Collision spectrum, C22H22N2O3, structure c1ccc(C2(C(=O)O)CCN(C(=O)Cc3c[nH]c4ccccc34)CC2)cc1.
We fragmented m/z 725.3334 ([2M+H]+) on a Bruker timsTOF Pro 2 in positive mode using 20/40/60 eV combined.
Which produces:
m/z 130.0661 (14) C9H8N+; 160.1141 (6); 206.1169 (20) C12H16NO2+; 363.1703 (100) C22H23N2O3+
Ion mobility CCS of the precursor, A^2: 269.0
